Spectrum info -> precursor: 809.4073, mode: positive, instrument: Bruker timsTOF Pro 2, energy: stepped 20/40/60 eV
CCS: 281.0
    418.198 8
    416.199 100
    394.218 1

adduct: [2M+Na]+
neutral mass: 393.2086
formula: C20H31N3O3S
precursor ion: C40H62N6NaO6S2+
